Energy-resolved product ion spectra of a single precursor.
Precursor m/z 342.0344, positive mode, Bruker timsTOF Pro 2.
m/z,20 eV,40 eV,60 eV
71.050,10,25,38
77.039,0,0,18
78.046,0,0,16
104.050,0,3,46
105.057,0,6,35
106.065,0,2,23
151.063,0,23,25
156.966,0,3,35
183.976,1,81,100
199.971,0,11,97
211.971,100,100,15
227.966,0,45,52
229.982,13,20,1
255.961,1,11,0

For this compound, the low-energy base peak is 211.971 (C8H7BrNO+) and the high-energy base peak is 183.976 (C7H7BrN+).
ADDUCT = [M+H]+
FORMULA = C14H16BrNO4
SMILES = c1(Br)cc(C)c(NC(=O)CC2CCCO2)cc1C(=O)O
